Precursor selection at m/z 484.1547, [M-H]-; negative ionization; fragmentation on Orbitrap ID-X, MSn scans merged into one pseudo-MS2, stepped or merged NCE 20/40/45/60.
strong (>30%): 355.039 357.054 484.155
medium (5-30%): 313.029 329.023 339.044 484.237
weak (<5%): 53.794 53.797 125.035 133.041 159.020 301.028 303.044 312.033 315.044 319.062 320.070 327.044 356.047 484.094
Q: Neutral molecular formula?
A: C24H25ClFN5O3
Q: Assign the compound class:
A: Diazanaphthalenes / Benzodiazines
Q: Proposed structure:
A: C=CC(=O)Nc1cc2c(Nc3ccc(F)c(Cl)c3)ncnc2cc1OCCCN1CCOCC1
Q: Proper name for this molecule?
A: Canertinib
